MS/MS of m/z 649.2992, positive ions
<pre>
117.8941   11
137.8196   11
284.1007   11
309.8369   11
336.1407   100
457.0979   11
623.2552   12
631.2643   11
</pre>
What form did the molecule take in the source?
[2M+Na]+
Uncharged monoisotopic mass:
313.1539
Which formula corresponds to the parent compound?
C16H19N5O2
What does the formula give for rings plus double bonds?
10
Instrument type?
Bruker timsTOF Pro 2
Which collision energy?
60 eV
CCS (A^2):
228.2
